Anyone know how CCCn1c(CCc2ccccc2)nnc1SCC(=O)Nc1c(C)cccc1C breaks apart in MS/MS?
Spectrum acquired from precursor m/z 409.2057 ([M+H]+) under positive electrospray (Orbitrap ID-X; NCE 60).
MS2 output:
**big peaks (30-100%)** 218.075 130.065
**mid-size peaks (5-30%)** 160.099 159.092 91.054 132.081 176.053 206.075
**small peaks (0-5%)** 122.096 134.096 288.117 120.081 131.085 260.121 144.081 103.054 216.059 174.102 246.070 185.094
